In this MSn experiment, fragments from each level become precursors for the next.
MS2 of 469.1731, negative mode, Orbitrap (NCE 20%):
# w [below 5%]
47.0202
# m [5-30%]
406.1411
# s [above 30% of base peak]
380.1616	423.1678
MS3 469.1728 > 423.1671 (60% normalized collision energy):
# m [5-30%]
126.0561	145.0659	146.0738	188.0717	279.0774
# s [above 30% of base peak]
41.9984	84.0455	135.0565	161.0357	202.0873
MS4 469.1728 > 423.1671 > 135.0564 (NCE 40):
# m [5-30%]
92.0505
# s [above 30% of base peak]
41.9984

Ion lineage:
C23H25N4O7- -(CH2O2)-> C22H23N4O5- -(C15H16N2O4)-> C7H7N2O-
PRECURSOR_TYPE: [M+HCOO]-. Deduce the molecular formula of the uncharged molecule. C22H24N4O5. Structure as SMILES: COc1ccc(C2C(C(=O)Nc3cccc(C(=O)NC(N)=O)c3)CCC(=O)N2C)cc1.
